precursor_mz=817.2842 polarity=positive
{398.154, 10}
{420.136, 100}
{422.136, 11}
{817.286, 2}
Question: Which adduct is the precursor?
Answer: [2M+Na]+
Question: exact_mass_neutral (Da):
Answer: 397.1460
Question: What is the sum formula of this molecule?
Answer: C21H23N3O3S
Question: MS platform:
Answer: Bruker timsTOF Pro 2
Question: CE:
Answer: 20 eV
Question: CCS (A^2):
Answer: 278.8
